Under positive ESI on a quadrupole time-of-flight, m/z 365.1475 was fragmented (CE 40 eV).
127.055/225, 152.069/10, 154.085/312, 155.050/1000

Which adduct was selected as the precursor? [M+H]+. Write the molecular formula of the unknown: C19H19F3N2O2. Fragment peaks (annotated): 154.085 C6H11F3N+; 127.055 C10H7+. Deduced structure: O=C(NCC(=O)N1CCCC(C(F)(F)F)C1)c1ccc2ccccc2c1.
